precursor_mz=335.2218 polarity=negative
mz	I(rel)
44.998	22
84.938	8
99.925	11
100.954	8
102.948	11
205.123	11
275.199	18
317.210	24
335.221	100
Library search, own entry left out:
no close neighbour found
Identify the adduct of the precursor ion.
[M-H]-
Monoisotopic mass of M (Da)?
336.2301
Candidate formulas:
C18H34F2OS (-2.3 ppm), C20H32O4 (-2.9 ppm), C18H31F3O2 (+4.3 ppm); 8 CHNOPSFCl formulas within 5 ppm
Suggest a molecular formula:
C20H32O4
Any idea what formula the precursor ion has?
C20H31O4-
Compound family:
Prenol lipids / Diterpenoids
Enter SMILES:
C=C1CCC2C(C)(C(=O)O)CCCC2(C)C1CCC(C)CC(=O)O
Name:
Dihydroagathic acid
Producer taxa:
Pinus sylvestris, Pinus merkusii and others
Instrument:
Orbitrap ID-X
CE:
60% (normalized)
